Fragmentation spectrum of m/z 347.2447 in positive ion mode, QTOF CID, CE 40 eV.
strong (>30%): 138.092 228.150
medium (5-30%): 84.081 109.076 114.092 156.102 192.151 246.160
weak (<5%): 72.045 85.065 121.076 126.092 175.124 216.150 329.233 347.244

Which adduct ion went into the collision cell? [M+H]+
Based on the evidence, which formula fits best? C19H30N4O2
Structural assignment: Cc1cccc(NCC2CCCN2C(=O)CCNC(=O)C(C)(C)C)n1
